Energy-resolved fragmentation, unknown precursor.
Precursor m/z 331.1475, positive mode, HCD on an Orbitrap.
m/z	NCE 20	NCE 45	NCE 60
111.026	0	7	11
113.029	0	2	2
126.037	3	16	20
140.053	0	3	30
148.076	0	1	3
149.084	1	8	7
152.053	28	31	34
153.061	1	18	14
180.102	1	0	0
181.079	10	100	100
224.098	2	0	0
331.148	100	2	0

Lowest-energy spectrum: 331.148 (C18H23N2O2S+) on top. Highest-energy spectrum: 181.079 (C9H13N2S+) on top.
adduct	[M+H]+
fragments	181.079 C9H13N2S+, 153.061 C8H11NS+, 152.053 C8H10NS+, 140.053 C7H10NS+, 126.037 C6H8NS+, 111.026 C6H7S+
formula	C18H22N2O2S
smiles	Cc1cccc(OCC(=O)N(C)C2CCCc3nc(C)sc32)c1
